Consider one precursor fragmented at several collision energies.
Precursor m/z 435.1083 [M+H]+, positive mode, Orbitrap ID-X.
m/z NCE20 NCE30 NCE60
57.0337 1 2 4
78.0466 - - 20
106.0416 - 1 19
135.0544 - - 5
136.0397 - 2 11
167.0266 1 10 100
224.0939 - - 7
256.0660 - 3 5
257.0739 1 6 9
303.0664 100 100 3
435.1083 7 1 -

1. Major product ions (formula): 303.0664 C12H11N6O2S+; 136.0397 C7H6NO2+; 106.0416 C7H6O+; 78.0466 C6H6+
2. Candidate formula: C17H18N6O6S
3. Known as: NBTGR
4. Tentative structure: Nc1nc(SCc2ccc([N+](=O)[O-])cc2)c2ncn(C3OC(CO)C(O)C3O)c2n1
